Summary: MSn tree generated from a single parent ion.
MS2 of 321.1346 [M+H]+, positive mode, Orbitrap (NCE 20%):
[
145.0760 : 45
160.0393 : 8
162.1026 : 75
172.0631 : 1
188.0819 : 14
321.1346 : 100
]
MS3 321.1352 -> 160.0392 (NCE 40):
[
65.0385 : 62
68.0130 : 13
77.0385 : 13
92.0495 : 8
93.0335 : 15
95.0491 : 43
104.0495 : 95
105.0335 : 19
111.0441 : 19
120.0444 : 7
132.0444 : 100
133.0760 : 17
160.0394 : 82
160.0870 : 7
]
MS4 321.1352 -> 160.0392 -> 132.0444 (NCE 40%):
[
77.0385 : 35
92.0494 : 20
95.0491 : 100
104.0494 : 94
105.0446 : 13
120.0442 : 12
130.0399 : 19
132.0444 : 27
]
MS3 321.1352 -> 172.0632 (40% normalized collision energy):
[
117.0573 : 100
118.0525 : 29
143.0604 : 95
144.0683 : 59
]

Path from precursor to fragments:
C18H17N4O2+ -(C9H11N3)-> C9H6NO2+ -(CO)-> C8H6NO+
C18H17N4O2+ -(C8H9N2O)-> C10H8N2O+
1. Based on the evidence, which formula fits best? C18H16N4O2
2. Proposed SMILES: c1cccc2nc(CNC(=O)Cc3noc4ccccc34)n(C)c12
